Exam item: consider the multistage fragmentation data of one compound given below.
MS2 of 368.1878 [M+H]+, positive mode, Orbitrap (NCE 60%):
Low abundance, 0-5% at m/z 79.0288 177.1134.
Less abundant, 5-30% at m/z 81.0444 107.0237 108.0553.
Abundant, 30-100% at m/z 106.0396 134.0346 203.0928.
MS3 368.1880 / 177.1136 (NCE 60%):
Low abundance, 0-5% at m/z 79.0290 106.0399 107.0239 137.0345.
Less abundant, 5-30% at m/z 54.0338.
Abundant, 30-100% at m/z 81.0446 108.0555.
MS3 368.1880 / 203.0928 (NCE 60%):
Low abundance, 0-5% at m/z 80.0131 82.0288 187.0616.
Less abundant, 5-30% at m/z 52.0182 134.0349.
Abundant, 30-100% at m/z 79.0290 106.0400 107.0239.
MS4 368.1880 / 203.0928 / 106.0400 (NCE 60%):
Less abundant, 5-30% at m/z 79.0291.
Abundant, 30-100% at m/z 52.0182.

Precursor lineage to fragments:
C20H23FN5O+, minus C11H10FNO gives C9H13N4+
C20H23FN5O+, minus C10H12FN gives C10H11N4O+
{"formula": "C20H22FN5O", "name": "1-[3-(propan-2-yl)-[1,2,4]triazolo[4,3-a]pyridin-6-yl]-3-[(1r,3r)-3-(3-fluorophenyl)cyclobutyl]urea", "smiles": "c1(C2CC(NC(=O)Nc3ccc4nnc(C(C)C)n4c3)C2)cccc(F)c1"}
